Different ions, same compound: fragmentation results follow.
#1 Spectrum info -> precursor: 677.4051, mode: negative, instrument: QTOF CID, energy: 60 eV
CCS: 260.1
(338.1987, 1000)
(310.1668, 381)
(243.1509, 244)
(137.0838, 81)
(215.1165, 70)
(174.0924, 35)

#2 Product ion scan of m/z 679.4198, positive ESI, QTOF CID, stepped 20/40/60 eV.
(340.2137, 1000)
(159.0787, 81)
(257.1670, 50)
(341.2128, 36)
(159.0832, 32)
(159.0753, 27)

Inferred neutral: 339.2062 from 677.4051 as [2M-H]-; 339.2063 from 679.4198 as [2M+H]+
formula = C19H25N5O
fragments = from the [2M-H]- precursor, 338.1987 C19H24N5O-, 310.1668 C17H20N5O-, 243.1509 C15H19N2O-, 174.0924 C11H12NO-, 137.0838 C6H9N4-
smiles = C1(c2ccc(C(=O)N3CCN(Cc4n[nH]c(C)n4)CC3)cc2)CCC1
